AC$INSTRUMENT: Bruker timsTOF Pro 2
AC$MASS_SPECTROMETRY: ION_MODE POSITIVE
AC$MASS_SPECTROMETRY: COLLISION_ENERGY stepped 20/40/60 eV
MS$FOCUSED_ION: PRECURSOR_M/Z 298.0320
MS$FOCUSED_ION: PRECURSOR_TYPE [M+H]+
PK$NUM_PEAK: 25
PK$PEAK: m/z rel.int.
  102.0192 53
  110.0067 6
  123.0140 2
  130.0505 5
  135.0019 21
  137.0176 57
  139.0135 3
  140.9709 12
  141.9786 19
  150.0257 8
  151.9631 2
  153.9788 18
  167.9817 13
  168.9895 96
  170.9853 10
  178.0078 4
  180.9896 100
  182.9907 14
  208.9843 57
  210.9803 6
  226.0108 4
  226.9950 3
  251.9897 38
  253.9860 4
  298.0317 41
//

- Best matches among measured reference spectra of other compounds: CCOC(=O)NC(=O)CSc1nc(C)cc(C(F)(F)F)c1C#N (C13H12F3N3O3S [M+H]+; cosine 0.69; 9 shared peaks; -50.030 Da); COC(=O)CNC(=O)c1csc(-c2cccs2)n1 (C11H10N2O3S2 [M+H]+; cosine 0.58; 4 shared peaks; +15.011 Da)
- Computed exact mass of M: 297.0242
- Formula: C11H11N3O3S2
- Which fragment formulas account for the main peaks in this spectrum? 180.9896 C7H5N2S2+; 168.9895 C6H5N2S2+; 137.0176 C6H5N2S+
- Structure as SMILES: CCOC(=O)NC(=O)CSc1ncnc2ccsc12
